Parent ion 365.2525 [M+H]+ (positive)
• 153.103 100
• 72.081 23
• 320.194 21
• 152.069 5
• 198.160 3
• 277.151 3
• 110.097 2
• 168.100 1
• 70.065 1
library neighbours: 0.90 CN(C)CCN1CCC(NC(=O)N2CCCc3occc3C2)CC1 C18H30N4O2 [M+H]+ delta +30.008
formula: C17H31F3N4O
fragments: 320.194 C15H25F3N3O+, 198.160 C10H20N3O+, 153.103 C8H13N2O+, 152.069 C6H9F3N+, 72.081 C4H10N+
groups: tertiary amine; urea; piperidine; pyrrolidine; trifluoromethyl
smiles: CN(C)CCN1CCC(NC(=O)N2CCC(C(F)(F)F)C2(C)C)CC1
instrument: Bruker timsTOF Pro 2
collision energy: 40 eV
ccs: 182.6
